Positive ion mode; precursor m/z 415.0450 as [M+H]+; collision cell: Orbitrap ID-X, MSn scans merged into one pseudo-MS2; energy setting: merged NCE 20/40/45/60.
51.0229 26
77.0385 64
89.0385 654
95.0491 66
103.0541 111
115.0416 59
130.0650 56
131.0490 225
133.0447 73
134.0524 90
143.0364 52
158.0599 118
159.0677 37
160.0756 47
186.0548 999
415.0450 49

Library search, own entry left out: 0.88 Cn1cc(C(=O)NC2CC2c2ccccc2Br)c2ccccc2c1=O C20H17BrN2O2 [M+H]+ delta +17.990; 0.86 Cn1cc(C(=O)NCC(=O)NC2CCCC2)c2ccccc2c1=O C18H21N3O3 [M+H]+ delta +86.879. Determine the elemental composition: C20H16BrFN2O2. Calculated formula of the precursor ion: C20H17BrFN2O2+. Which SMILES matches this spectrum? c1cccc2c(=O)n(C)cc(C(=O)NC3CC3c3ccc(Br)c(F)c3)c12.
